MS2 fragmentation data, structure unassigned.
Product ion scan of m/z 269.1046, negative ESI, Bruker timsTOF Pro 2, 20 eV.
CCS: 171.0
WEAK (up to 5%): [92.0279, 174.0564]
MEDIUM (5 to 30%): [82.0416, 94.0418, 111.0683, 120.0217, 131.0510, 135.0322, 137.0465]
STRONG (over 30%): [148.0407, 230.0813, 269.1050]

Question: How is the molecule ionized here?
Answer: [M-H]-
Question: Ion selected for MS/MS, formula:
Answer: C14H13N4O2-
Question: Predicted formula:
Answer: C14H14N4O2
Question: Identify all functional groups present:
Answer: amide; benzene ring; alkyne
Question: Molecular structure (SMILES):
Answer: C#CCOc1ccc(C(=O)NCCc2nnc[nH]2)cc1
